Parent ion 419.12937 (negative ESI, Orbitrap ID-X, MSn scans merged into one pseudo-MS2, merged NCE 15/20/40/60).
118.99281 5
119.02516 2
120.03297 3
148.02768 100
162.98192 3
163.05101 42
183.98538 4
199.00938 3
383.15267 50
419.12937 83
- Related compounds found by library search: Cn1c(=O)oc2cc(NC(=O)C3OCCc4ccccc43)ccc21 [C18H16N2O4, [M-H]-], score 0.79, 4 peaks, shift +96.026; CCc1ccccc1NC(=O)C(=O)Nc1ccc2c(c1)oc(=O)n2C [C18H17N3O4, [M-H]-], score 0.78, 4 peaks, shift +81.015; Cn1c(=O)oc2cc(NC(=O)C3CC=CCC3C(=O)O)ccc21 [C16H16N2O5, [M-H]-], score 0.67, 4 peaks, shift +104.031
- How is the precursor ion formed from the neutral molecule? [M+Cl]-
- Exact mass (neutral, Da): 384.1598
- What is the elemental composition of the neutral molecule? C20H21FN4O3
- Label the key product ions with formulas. 383.15267 C20H20FN4O3-, 163.05101 C8H7N2O2-
- What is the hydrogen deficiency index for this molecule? 12
- SMILES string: c1cc(F)ccc1N1CCC(CNC(=O)Nc2ccc3c(c2)oc(=O)n3C)C1
